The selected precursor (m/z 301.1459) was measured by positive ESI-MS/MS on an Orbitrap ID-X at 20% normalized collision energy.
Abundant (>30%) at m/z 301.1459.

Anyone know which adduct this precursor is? [M+H]+. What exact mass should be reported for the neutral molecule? 300.1386. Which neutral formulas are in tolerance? C16H17FN4O (-0.1 ppm), C12H22F2O6 (+0.6 ppm), C15H24O4S (-3.0 ppm); 15 CHNOPSFCl formulas within 5 ppm. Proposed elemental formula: C16H17FN4O.
